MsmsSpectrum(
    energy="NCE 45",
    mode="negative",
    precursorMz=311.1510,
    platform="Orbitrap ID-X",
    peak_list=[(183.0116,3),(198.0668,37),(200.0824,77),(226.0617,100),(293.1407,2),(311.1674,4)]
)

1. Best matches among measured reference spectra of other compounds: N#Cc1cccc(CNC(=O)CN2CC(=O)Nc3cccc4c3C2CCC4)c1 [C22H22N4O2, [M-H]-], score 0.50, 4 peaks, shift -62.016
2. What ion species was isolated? [M-H]-
3. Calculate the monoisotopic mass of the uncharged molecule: 312.1586
4. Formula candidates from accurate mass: C14H24ClF3N2 (+0.8 ppm), C17H20N4O2 (-1.1 ppm), C12H23F3N4S (-4.1 ppm); 17 CHNOPSFCl formulas within 5 ppm
5. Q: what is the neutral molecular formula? C17H20N4O2
6. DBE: 10
7. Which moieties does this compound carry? amide; pyridine; pyrimidine
8. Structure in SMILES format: Cc1nc(-c2cccnc2)[nH]c(=O)c1CC(=O)NC(C)C1CC1
